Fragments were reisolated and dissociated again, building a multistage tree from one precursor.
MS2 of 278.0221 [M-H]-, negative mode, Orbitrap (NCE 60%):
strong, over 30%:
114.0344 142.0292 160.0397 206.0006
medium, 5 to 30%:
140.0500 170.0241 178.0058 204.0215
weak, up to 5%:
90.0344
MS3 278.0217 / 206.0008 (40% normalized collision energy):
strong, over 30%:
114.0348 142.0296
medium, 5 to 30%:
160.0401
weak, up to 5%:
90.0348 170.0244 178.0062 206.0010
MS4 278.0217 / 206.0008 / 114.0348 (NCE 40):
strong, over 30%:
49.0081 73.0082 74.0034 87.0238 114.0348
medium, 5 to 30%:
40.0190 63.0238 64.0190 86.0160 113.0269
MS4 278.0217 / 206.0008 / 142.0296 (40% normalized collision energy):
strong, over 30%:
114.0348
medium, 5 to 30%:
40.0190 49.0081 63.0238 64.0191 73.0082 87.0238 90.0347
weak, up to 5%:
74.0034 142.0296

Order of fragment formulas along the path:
C13H9ClNO4-, minus C3H4O2 gives C10H5ClNO2-
- Proposed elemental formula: C13H10ClNO4
- SMILES: O=C(O)c1c[nH]cc1-c1cc(Cl)c2c(c1)OCCO2
